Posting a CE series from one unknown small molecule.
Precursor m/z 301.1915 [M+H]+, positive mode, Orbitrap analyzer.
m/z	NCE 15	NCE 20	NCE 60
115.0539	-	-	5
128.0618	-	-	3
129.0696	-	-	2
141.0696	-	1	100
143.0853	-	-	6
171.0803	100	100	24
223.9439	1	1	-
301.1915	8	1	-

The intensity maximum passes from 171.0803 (C12H11O+) at low energy to 141.0696 (C11H9+) at high energy.
Interpreted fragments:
171.0803 C12H11O+, 141.0696 C11H9+
Composition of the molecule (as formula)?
C18H24N2O2
Putative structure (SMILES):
COc1ccc2ccccc2c1CNCCN1CCOCC1
Give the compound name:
N-[(2-methoxynaphthalen-1-yl)methyl]-2-(morpholin-4-yl)ethanamine
